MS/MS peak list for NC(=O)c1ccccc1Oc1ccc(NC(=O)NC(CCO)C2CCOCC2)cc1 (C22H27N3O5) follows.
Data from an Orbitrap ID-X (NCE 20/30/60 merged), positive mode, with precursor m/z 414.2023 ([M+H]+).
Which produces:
strong (>30%): 160.133 [C8H18NO2+] 212.071 [C13H10NO2+] 229.097 [C13H13N2O2+]
medium (5-30%): 55.054 [C4H7+] 67.054 [C5H7+] 79.054 [C6H7+] 81.070 [C6H9+] 95.085 [C7H11+] 107.085 [C8H11+] 143.107 [C8H15O2+] 238.050 [C14H8NO3+] 255.077 [C14H11N2O3+]
weak (<5%): 91.054 [C7H7+] 113.096 [C7H13O+] 125.096 [C8H13O+] 414.202 [C22H28N3O5+]
